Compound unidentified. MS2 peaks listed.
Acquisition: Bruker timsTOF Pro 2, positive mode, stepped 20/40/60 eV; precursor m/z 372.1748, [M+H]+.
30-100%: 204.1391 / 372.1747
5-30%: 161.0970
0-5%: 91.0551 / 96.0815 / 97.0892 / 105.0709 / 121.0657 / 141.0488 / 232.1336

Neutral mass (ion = [M+H]+): 372.1748 - 1.0073 = 371.1675 Da.
70 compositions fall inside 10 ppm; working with C20H25N3O2S (+2.1 ppm; RDBE 10).
Breaking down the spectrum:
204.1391 C13H18NO+, loss of C7H8N2OS
161.0970 C11H13O+, loss of C9H13N3OS
141.0488 C6H9N2S+, loss of C14H17NO2
105.0709 C8H9+, loss of C12H17N3O2S
96.0815 C6H10N+, loss of C14H16N2O2S
Output: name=N-{4H,5H,6H-cyclopenta[d][1,3]thiazol-2-yl}-2-[4-(4-methylphenoxy)piperidin-1-yl]acetamide; formula=C20H25N3O2S; smiles=c1cc(OC2CCN(CC(=O)Nc3nc4c(s3)CCC4)CC2)ccc1C
